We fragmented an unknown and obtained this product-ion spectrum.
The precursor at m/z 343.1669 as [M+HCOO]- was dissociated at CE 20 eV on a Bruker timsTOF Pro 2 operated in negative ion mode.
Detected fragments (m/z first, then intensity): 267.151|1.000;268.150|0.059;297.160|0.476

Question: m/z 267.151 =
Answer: C17H19N2O-
Question: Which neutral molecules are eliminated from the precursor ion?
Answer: CH2O2 (formic acid from the adduct) to 297.160
Question: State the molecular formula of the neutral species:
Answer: C18H22N2O2
Question: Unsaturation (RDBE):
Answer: 9
Question: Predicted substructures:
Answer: amide, alcohol, aniline nitrogen, benzene ring
Question: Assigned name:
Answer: N-(2-hydroxy-1-phenylethyl)-3-[(propan-2-yl)amino]benzamide
Question: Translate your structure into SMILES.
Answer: CC(C)Nc1cccc(C(=O)NC(CO)c2ccccc2)c1
